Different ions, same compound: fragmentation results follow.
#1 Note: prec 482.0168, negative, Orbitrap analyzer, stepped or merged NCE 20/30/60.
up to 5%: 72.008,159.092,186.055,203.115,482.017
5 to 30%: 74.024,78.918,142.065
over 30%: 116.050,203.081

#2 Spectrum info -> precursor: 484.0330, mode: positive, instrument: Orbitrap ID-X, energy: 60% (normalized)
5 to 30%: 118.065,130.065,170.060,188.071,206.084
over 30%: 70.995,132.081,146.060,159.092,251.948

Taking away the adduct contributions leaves 483.0241 from 482.0168 as [M-H]-; 483.0257 from 484.0330 as [M+H]+.
Question: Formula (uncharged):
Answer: C22H18BrN3O3S
Question: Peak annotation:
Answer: from the [M+H]+ precursor, 251.948 C10H7BrNS+, 188.071 C11H10NO2+, 159.092 C10H11N2+, 132.081 C9H10N+, 130.065 C9H8N+
Question: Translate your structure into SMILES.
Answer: O=C(Cc1csc(-c2cccc(Br)c2)n1)NC(Cc1c[nH]c2ccccc12)C(=O)O
